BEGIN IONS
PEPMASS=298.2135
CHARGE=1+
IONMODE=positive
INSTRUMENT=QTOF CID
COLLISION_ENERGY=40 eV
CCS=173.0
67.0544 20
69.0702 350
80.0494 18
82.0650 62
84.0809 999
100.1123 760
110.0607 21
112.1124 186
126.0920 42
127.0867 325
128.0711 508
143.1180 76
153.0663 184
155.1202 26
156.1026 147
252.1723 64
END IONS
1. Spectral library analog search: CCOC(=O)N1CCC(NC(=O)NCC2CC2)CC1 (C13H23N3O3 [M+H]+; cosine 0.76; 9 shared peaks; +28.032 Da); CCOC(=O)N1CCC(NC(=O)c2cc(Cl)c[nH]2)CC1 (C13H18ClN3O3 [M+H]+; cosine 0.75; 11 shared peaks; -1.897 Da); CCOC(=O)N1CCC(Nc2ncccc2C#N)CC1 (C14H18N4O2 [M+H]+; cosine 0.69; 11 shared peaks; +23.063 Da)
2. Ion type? [M+H]+
3. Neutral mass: 297.2052
4. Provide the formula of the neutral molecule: C15H27N3O3
5. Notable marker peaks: 84.0809 = tetrahydropyridinium (piperidine type)
6. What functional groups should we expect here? urea, carbamate, piperidine
7. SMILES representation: CCOC(=O)N1CCC(NC(=O)N(C)CC2CCC2)CC1
